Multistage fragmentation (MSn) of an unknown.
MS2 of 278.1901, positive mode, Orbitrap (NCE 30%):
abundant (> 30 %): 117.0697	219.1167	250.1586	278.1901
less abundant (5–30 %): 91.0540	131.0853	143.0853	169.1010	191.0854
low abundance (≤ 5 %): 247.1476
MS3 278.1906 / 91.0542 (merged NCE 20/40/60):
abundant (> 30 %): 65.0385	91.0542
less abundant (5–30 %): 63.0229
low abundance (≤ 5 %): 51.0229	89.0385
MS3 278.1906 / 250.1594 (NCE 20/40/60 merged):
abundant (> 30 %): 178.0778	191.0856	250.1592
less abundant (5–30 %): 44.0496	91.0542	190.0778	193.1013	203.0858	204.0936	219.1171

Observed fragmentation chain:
C20H24N+, minus C13H17N gives C7H7+
C20H24N+, minus C2H4 gives C18H20N+
What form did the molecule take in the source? [M+H]+
Molecular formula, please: C20H23N
Structure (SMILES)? c1cccc2c1C1CCC2(CCCNC)c2ccccc21
Compound: maprotiline
